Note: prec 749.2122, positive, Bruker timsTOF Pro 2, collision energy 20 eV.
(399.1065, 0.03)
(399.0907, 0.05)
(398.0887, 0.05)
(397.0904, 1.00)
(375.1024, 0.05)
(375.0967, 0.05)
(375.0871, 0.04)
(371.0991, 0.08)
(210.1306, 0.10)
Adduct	[2M+H]+
Formula	C18H16F2N4OS
